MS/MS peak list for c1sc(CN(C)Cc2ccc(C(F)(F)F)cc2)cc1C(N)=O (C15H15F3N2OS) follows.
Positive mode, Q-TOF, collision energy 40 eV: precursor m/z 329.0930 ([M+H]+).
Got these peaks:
mz_values = np.array([140.0170,113.0060,142.0135,85.0106,97.0107,115.0019,112.0218])
intensity_values = np.array([100,62,6,6,4,4,3])
